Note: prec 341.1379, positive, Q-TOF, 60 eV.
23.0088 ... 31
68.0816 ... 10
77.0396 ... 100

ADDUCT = [M+Na]+
NEUTRAL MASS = 318.1481
FORMULA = C19H18N4O
FRAGMENTS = 77.0396 C6H5+
SMILES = c1(C(=O)N2c3ccccc3CCC2C)cccc(-n2ccnn2)c1
